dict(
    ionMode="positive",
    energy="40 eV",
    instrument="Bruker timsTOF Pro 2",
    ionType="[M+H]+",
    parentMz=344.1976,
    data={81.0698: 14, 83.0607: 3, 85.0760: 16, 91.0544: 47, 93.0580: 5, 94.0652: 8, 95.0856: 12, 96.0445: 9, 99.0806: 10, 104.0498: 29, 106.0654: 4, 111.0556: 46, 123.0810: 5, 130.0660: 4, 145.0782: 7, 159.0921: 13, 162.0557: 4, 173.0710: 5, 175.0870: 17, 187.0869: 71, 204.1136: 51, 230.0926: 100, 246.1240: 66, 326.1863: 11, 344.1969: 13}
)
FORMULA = C19H25N3O3
SMILES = O=C(CC1(O)CCCCC1)NCc1cc(=O)n(-c2ccccc2)n1C
